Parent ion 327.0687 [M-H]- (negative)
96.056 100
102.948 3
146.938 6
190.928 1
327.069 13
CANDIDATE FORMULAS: C13H17ClN4O2S (-0.3 ppm), C6H16F4N6OS2 (-1.0 ppm), C11H19ClFN2O4P (+1.5 ppm), C9H18FN4O4PS (-3.2 ppm), C15H18Cl2N2O2 (+4.4 ppm); 47 CHNOPSFCl formulas within 5 ppm
FORMULA: C13H17ClN4O2S
FRAGMENTS: 96.056 C4H6N3-
SMILES: Cc1nc(C)n(C(C)CNS(=O)(=O)c2ccc(Cl)cc2)n1
INSTRUMENT: Orbitrap ID-X
COLLISION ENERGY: NCE 30%
